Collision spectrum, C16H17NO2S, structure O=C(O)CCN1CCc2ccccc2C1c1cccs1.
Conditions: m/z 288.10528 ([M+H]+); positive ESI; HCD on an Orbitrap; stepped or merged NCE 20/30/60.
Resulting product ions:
M/Z | Relative % | assignment
288.10493 | 100 | C16H18NO2S+
144.08070 | 51 | C10H10N+
199.05738 | 50 | C13H11S+
97.01045 | 27 | C5H5S+
204.10169 | 23 | C12H14NO2+
115.05408 | 20 | C9H7+
165.06993 | 17 | 
117.06965 | 15 | C9H9+
102.05480 | 12 | C4H8NO2+
84.04417 | 12 | C4H6NO+
42.03368 | 10 | C2H4N+
186.09120 | 10 | C12H12NO+
228.08403 | 9 | C14H14NS+
116.06184 | 8 | C9H8+
131.07286 | 8 | C9H9N+
166.07776 | 7 | 
